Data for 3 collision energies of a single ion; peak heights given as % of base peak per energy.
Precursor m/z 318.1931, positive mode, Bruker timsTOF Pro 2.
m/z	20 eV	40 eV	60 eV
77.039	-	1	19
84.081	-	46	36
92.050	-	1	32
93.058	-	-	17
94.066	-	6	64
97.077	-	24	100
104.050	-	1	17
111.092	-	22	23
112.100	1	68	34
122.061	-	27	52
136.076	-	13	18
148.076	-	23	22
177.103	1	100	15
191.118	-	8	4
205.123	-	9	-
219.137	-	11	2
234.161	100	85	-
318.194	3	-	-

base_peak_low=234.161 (C13H20N3O+); base_peak_high=97.077 (C5H9N2+)
Precursor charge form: [M+H]+. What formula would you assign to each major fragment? 234.161 C13H20N3O+, 177.103 C10H13N2O+, 148.076 C9H10NO+, 136.076 C8H10NO+, 122.061 C7H8NO+, 112.100 C6H12N2+, 111.092 C6H11N2+, 104.050 C7H6N+. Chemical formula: C16H23N5O2. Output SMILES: COc1cc(CN2CCN(C(C)c3nc(C)no3)CC2)ccn1.
